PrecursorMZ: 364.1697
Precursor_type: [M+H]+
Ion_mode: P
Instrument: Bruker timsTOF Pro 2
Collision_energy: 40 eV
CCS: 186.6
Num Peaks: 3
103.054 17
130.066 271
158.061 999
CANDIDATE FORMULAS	C10H27ClFN7O2S (+1.3 ppm), C9H27FN7O3PS (+1.8 ppm), C18H25N3O3S (+2.1 ppm), C18H22FN3O4 (+8.2 ppm); 65 CHNOPSFCl formulas within 10 ppm
FORMULA	C18H25N3O3S
FRAGMENTS	158.061 C10H8NO+; 130.066 C9H8N+
GROUPS	amide, sulfonamide, benzene ring, indole, piperidine
SMILES	CCN(C1CCN(C(=O)c2cccc3c2ccn3C)CC1)S(C)(=O)=O
